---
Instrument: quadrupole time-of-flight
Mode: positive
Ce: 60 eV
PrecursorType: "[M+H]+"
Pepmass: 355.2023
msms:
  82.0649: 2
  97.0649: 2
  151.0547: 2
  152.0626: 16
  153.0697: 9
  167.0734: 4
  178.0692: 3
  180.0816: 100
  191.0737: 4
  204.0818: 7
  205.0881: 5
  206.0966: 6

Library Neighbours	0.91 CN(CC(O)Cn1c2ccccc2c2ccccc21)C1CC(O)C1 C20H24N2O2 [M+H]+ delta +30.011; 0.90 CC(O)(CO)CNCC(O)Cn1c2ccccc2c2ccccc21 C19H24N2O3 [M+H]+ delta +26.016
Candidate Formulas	C12H28FN6O3P (+1.6 ppm), C21H26N2O3 (+1.9 ppm), C16H27ClN6O (+4.3 ppm), C15H28F2N2O5 (-4.5 ppm), C19H25F3N2O (+8.8 ppm); 44 CHNOPSFCl formulas within 10 ppm
Formula	C21H26N2O3
Smiles	OC(CNCC1(O)CCOCC1)Cn1c2ccccc2c2ccccc21
Name	4-({[3-(9H-carbazol-9-yl)-2-hydroxypropyl]amino}methyl)oxan-4-ol
